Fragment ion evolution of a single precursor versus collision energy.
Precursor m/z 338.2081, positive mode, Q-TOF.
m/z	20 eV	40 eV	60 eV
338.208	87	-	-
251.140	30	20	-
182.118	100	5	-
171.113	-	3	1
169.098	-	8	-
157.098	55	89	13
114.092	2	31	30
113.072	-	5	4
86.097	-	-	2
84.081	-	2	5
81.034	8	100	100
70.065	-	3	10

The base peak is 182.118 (C10H16NO2+) when the collision energy is low and 81.034 (C5H5O+) when it is high.
Name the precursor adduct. [M+H]+. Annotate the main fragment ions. 251.140 C13H19N2O3+; 182.118 C10H16NO2+; 157.098 C7H13N2O2+; 114.092 C6H12NO+; 81.034 C5H5O+. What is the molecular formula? C17H27N3O4. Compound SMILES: O=C(NCCN1CCOCC1)N(Cc1ccco1)CC1CCCO1. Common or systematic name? 3-[(furan-2-yl)methyl]-1-[2-(morpholin-4-yl)ethyl]-3-[(oxolan-2-yl)methyl]urea.
